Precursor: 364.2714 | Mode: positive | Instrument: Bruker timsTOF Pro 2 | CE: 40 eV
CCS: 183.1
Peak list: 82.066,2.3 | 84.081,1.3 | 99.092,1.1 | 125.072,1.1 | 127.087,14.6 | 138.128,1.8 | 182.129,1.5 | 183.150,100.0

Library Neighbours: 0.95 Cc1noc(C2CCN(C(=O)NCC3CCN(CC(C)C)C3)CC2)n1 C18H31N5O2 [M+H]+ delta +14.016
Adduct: [M+H]+
Neutral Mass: 363.2634
Formula: C19H33N5O2
Fragments: 183.150 C10H19N2O+, 127.087 C6H11N2O+
Smiles: Cc1cc(CN2CCN(C(=O)NCC3CCN(CC(C)C)C3)CC2)on1
